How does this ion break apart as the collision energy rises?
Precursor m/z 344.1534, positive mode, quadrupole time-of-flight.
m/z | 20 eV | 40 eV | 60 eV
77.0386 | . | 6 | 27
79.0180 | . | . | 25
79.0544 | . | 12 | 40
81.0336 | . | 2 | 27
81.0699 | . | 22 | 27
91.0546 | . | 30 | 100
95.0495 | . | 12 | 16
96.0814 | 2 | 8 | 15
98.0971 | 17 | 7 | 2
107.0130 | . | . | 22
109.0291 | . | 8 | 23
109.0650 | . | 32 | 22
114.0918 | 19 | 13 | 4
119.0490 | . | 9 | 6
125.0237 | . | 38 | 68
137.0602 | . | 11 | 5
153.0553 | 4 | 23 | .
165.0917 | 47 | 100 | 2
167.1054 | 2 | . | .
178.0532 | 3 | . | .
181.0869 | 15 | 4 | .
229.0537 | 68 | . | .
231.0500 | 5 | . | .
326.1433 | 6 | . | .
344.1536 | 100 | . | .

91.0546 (C7H7+) becomes the base peak at high energy, while 344.1536 (C16H26NO5S+) holds that role at low energy.
adduct	[M+H]+
formula	C16H25NO5S
smiles	CCOc1ccc(S(=O)(=O)N2CC(C)C(CO)C2)cc1OCC
